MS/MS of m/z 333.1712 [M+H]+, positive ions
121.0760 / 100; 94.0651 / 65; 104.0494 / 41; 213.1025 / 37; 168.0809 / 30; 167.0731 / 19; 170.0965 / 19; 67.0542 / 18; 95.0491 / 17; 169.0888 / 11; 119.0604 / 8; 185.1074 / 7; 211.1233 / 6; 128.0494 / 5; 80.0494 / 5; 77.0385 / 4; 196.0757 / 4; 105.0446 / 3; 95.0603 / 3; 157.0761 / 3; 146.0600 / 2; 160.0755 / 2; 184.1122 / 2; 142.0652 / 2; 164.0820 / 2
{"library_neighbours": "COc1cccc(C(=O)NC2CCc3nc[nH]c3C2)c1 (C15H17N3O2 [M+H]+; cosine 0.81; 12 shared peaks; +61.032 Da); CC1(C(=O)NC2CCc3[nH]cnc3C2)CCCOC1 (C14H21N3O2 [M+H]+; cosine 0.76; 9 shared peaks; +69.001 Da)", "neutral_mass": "332.1637", "formula": "C20H20N4O", "fragments": "121.0760 C7H9N2+; 104.0494 C7H6N+; 94.0651 C6H8N+", "rdbe": "13", "smiles": "O=C(NC1CCc2nc[nH]c2C1)c1cc(C2CC2)nc2ccccc12", "instrument": "Orbitrap ID-X", "collision_energy": "NCE 60"}
